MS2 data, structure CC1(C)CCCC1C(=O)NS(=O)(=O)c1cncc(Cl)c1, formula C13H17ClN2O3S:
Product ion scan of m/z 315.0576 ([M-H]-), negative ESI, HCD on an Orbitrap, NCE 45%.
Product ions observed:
m/z 127.9903 [100%]  315.0569 [19%](C13H16ClN2O3S-)  175.9572 [10%](C5H3ClNO2S-)  140.1075 [6%](C8H14NO-)  111.9955 [5%](C5H3ClN-)  190.9681 [4%](C5H4ClN2O2S-)  92.0136 [3%]  41.9981 [3%](CNO-)  127.0063 [2%]
